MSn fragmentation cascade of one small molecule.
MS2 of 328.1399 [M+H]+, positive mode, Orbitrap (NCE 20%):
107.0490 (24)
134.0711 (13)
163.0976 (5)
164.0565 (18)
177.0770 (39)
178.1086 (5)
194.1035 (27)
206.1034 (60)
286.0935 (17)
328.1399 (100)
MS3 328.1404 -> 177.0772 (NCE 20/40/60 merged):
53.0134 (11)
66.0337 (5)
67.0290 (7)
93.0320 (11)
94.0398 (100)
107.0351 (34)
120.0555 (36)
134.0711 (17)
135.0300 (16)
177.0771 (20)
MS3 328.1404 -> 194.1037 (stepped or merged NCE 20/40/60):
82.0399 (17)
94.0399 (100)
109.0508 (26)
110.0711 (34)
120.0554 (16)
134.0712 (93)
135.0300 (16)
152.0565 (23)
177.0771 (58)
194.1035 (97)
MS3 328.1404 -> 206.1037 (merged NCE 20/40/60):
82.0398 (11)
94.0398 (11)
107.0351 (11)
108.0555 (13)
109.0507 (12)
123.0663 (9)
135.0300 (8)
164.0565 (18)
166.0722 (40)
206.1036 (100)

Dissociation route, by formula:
C16H18N5O3+ -(C8H9NO2)-> C8H9N4O+
C16H18N5O3+ -(C8H6O2)-> C8H12N5O+
C16H18N5O3+ -(C7H6O2)-> C9H12N5O+
- Which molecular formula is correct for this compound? C16H17N5O3
- Putative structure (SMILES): CC(C)n1nccc1-c1nnc(NC(=O)COc2ccccc2)o1
